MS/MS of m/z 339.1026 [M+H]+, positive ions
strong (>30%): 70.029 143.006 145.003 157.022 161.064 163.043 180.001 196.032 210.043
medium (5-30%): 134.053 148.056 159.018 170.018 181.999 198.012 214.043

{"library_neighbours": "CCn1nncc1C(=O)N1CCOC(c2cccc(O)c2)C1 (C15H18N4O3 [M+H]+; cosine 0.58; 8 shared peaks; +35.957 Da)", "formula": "C15H16ClFN4O2", "fragments": "214.043 C10H10ClFNO+, 196.032 C10H8ClFN+, 180.001 C9H4ClFN+, 170.018 C8H6ClFN+, 161.064 C10H8FN+, 157.022 C8H7ClF+, 143.006 C7H5ClF+, 70.029 C3H4NO+", "smiles": "CCn1nncc1C(=O)N1CCOC(c2ccc(F)cc2Cl)C1", "name": "2-(2-chloro-4-fluorophenyl)-4-(1-ethyl-1H-1,2,3-triazole-5-carbonyl)morpholine", "instrument": "Bruker timsTOF Pro 2", "collision_energy": "40 eV", "ccs": "175.2"}
